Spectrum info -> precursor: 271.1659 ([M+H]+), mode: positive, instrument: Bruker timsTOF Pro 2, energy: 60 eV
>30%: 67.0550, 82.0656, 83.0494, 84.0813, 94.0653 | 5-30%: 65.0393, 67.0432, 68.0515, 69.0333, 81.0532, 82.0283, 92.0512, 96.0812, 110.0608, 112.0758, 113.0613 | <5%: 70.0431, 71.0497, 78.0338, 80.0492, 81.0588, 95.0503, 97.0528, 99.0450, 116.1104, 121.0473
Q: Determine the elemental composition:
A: C13H22N2O4
Q: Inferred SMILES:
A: CN(C(=O)N1CCC(C(=O)O)CC1)C1CCOCC1
